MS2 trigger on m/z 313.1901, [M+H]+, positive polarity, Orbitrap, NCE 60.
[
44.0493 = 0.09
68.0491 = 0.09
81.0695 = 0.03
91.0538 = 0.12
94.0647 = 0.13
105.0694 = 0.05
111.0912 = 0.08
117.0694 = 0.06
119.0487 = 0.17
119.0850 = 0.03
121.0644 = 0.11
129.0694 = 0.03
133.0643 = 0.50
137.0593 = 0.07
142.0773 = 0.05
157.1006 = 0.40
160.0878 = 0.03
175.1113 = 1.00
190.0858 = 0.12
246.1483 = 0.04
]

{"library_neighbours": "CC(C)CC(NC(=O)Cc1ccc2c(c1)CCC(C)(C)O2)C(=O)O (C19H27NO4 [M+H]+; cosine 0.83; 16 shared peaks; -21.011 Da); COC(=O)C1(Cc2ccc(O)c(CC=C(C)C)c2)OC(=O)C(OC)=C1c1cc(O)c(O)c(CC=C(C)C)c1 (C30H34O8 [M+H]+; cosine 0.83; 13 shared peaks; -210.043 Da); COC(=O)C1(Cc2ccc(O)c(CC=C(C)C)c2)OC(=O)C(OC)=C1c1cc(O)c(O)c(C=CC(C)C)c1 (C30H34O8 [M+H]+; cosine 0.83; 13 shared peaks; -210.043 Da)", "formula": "C19H24N2O2", "fragments": "175.1113 C12H15O+, 157.1006 C12H13+, 133.0643 C9H9O+, 119.0487 C8H7O+, 94.0647 C6H8N+", "smiles": "CC1(C)CCc2cc(CC(=O)NCCn3cccc3)ccc2O1"}
